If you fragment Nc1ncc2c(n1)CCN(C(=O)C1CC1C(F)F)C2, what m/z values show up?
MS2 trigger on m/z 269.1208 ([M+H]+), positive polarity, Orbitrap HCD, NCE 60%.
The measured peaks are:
# DOMINANT (30-100%)
81.0444 91.0351 [C4H5F2+] 122.0711 [C6H8N3+] 134.0711 [C7H8N3+]
# INTERMEDIATE (5-30%)
71.0289 [C4H4F+] 82.0648 [C5H8N+] 119.0301 [C5H5F2O+] 151.0978 [C7H11N4+]
